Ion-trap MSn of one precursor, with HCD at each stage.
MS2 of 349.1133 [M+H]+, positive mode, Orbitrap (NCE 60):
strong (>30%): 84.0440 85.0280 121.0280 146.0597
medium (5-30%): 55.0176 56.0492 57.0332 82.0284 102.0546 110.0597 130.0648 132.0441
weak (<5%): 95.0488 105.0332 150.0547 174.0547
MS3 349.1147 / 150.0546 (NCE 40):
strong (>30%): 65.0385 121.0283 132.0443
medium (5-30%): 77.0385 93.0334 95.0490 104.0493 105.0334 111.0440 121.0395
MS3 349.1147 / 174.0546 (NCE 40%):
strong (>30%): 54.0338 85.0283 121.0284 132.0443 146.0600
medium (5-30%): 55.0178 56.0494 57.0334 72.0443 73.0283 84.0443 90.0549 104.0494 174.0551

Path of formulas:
C15H17N4O6+, minus C7H9N3O4 gives C8H8NO2+
- Candidate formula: C15H16N4O6
- Connectivity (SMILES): O=C(O)CCC(NC(=O)CCn1nnc2ccccc2c1=O)C(=O)O
